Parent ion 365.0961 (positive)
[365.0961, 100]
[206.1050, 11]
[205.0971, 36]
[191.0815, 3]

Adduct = [M+H]+
Neutral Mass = 364.0893
Candidate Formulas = C20H14ClFN4 (-0.8 ppm), C17H17FN2O4S (-1.3 ppm), C17H15ClF2N4O (-3.9 ppm); 70 CHNOPSFCl formulas within 5 ppm
Formula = C17H17FN2O4S
Fragments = 206.1050 C11H14N2O2+; 205.0971 C11H13N2O2+
Smiles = COc1ccc(NS(=O)(=O)c2ccccc2F)cc1N1CCCC1=O
Instrument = Orbitrap ID-X
Collision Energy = NCE 20%
